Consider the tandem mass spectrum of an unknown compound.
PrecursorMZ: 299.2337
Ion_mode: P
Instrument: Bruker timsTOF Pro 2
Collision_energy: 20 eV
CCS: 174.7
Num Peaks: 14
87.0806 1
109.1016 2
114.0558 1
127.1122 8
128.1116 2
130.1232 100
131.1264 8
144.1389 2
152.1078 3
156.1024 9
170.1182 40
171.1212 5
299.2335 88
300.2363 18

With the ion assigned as [M+H]+, the free molecule has mass 299.2337 - 1.0073 = 298.2264.
Q: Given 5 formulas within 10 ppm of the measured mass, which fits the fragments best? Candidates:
C16H30N2O3 +2.6 ppm, 84%
C14H27FN6 -5.7 ppm, 1%
C9H27FN8O2 +7.8 ppm, 52%
C11H28F2N6O -9.5 ppm, 52%
Best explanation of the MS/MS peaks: C16H30N2O3 (+2.6 ppm, RDBE 3).
Identify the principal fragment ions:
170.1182 C9H16NO2+, loss of C7H15NO
156.1024 C8H14NO2+, loss of C8H17NO
152.1078 C9H14NO+, loss of C7H17NO2
130.1232 C7H16NO+, loss of C9H15NO2
127.1122 C8H15O+, loss of C8H16N2O2
Fragmentation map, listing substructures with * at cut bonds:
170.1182 *C(=O)NCCCC1CCCCO1
156.1024 *C(=O)N1CCOC(C)(CC)C1
130.1232 *N1CCOC(C)(CC)C1
127.1122 *CCCC1CCCCO1
ID: C1CN(C(=O)NCCCC2CCCCO2)CC(C)(CC)O1  FORMULA: C16H30N2O3
